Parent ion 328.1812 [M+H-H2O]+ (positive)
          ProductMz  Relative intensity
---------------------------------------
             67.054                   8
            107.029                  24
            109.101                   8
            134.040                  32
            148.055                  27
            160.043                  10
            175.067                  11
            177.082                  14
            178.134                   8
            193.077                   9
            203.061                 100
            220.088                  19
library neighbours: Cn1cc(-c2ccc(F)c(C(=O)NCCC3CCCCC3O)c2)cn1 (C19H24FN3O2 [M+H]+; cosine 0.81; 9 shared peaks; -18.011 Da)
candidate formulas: C14H25ClFN7 (+0.3 ppm), C19H24FN3O2 (-2.2 ppm), C20H28NO2P (-3.7 ppm), C21H28ClNO (-4.2 ppm); 20 CHNOPSFCl formulas within 5 ppm
formula: C19H24FN3O2
smiles: Cn1cc(-c2ccc(F)c(C(=O)NCC3(C)CCCCC3O)c2)cn1
name: 2-fluoro-N-[(2-hydroxy-1-methylcyclohexyl)methyl]-5-(1-methyl-1H-pyrazol-4-yl)benzamide
instrument: Orbitrap ID-X, MSn scans merged into one pseudo-MS2
collision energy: NCE 20/30/40/60 merged
